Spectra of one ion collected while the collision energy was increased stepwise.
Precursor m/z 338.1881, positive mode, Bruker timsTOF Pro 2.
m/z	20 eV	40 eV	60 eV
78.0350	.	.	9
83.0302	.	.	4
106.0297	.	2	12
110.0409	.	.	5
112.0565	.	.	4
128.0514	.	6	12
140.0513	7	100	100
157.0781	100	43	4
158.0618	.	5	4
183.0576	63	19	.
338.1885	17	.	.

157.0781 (C7H10FN2O+) is most intense at low collision energy but is overtaken by 140.0513 (C7H7FNO+) at high collision energy.
{"adduct": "[M+H]+", "fragments": "183.0576 C8H8FN2O2+; 157.0781 C7H10FN2O+; 140.0513 C7H7FNO+; 128.0514 C6H7FNO+", "formula": "C17H24FN3O3", "smiles": "c1cnc(CNC(=O)NC2CC3(COC(C)(C)C3)C2)c(F)c1OC"}
